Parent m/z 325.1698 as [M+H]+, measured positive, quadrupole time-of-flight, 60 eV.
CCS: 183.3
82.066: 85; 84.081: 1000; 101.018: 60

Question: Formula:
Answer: C15H24N4O2S
Question: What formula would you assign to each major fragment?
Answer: 101.018 C3H5N2S+; 84.081 C5H10N+; 82.066 C5H8N+
Question: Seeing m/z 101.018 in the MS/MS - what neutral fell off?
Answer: C12H20N2O2
Question: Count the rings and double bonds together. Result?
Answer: 6
Question: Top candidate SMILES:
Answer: CC(C)CC(NC(=O)C1CCCN1C)C(=O)Nc1nccs1
Question: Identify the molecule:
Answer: 4-methyl-2-{[(2S)-1-methylpyrrolidin-2-yl]formamido}-N-(1,3-thiazol-2-yl)pentanamide
